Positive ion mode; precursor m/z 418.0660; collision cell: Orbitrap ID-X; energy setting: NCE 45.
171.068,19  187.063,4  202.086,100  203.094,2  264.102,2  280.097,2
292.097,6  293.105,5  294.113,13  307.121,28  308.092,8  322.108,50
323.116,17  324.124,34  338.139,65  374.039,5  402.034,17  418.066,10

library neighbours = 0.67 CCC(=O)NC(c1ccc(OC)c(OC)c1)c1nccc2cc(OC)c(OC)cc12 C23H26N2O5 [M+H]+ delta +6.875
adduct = [M+H]+
neutral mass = 417.0576
formula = C20H20BrNO4
precursor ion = C20H21BrNO4+
fragments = 338.139 C20H20NO4+, 322.108 C19H16NO4+, 202.086 C12H12NO2+
neutral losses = BrH (hydrogen bromide) to 338.139
class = Isoquinolines and derivatives / Benzylisoquinolines
groups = methoxy; benzene ring; pyridine; aryl bromide
smiles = COc1cc(Br)c(Cc2nccc3cc(OC)c(OC)cc23)cc1OC
